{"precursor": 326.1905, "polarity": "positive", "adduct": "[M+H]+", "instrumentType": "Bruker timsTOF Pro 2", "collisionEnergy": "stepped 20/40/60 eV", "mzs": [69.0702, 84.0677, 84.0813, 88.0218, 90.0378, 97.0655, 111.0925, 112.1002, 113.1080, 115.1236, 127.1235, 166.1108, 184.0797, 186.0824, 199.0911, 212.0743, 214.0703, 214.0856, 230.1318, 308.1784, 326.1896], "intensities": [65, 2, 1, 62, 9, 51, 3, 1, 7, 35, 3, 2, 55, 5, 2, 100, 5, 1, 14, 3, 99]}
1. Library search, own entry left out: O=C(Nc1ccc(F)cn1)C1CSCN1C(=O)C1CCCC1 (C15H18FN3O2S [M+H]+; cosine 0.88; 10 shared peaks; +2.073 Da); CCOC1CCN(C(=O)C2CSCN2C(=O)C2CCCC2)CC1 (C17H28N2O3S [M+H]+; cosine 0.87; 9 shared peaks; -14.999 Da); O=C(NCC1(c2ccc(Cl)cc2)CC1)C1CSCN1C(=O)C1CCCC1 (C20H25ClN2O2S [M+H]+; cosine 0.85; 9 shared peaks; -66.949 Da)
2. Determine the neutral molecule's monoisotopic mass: 325.1824
3. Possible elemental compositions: C14H21F2N7 (+1.8 ppm), C16H27N3O2S (+2.5 ppm), C14H29FNO4P (+4.3 ppm), C21H27NS (-9.8 ppm); 26 CHNOPSFCl formulas within 10 ppm
4. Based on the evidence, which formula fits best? C16H27N3O2S
5. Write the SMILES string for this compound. CCN1CCN(C(=O)C2CSCN2C(=O)C2CCCC2)CC1
